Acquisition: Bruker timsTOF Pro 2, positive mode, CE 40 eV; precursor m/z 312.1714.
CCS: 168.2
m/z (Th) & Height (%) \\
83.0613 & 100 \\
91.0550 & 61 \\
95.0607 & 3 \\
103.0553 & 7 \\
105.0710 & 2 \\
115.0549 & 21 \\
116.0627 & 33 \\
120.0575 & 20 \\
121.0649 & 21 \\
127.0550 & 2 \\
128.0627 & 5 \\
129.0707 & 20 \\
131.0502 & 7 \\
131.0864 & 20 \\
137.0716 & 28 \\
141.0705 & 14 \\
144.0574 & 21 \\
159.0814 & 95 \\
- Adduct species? [M+H]+
- Which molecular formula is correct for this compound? C18H21N3O2
- What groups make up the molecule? amide; benzene ring; pyrazole; alkyne
- Give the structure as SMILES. C#CCOc1ccc(CCNC(=O)CCn2cc(C)cn2)cc1
